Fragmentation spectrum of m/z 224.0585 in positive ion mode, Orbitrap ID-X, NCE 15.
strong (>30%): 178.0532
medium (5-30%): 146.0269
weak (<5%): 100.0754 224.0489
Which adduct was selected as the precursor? [M+H]+. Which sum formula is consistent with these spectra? C7H13NO5S. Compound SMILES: COC1CC(C(=O)O)N(S(C)(=O)=O)C1.
